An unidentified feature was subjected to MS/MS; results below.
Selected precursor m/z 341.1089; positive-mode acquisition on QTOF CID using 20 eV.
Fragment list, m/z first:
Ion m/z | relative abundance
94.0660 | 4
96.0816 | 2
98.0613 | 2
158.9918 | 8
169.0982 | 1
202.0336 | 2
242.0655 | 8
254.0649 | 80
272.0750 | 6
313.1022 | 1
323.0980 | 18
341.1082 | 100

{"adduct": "[M+H]+", "neutral_mass": "340.1005", "precursor_ion": "C14H18FN4O3S+", "neutral_losses": "H2O (water) to 323.0980", "formula": "C14H17FN4O3S", "rdbe": "8", "groups": "alcohol, sulfonamide, benzene ring, piperidine, aryl fluoride", "smiles": "c1(F)ccccc1S(=O)(=O)N1CCCC(O)(Cn2ccnn2)C1"}
